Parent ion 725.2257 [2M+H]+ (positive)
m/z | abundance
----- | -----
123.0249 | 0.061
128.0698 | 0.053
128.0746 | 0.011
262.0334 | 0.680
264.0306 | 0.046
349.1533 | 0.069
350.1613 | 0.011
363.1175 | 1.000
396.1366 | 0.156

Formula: C18H19FN2O3S
Fragments: 363.1175 C18H20FN2O3S+; 262.0334 C13H9FNO2S+; 128.0698 C6H10NO2+
Smiles: Cc1cc(NC(=O)c2cccc(F)c2)sc1C(=O)N1CCOC(C)C1
Instrument: Bruker timsTOF Pro 2
Collision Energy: stepped 20/40/60 eV
Ccs: 264.1
